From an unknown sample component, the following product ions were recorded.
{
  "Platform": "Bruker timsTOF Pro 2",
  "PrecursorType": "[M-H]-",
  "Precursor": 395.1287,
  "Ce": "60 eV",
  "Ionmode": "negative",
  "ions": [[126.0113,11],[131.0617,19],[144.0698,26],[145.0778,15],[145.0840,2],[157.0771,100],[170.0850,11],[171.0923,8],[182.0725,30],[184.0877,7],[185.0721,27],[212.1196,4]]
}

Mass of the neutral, [M-H]- basis: 395.1287 + 1.0073 = 396.1360 Da
161 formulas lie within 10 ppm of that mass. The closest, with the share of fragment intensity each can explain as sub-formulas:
C14H21ClN10S 0.0 ppm, 100%
C16H18F2N6O4 +0.5 ppm, 100%
C21H21ClN4O2 +1.7 ppm, 100%
C20H21N4O3P +2.1 ppm, 100%
No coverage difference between C21H21ClN4O2 and C14H21ClN10S was observed; formula = C21H21ClN4O2 (+1.7 ppm, RDBE 13).
Which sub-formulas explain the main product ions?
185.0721 C11H9N2O-, loss of C10H11ClN2O
182.0725 C11H8N3-, loss of C10H12ClNO2
171.0923 C11H11N2-, loss of C10H9ClN2O2
170.0850 C11H10N2-, loss of C10H10ClN2O2
157.0771 C10H9N2-, loss of C11H11ClN2O2
145.0778 C9H9N2-, loss of C12H11ClN2O2
144.0698 C9H8N2-, loss of C12H12ClN2O2
131.0617 C8H7N2-, loss of C13H13ClN2O2
126.0113 C6H5ClN-, loss of C15H15N3O2
In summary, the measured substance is Cc1cccc2[nH]c(CCC(=O)NC3CCN(c4cccc(Cl)c4)C3=O)nc12, of composition C21H21ClN4O2.
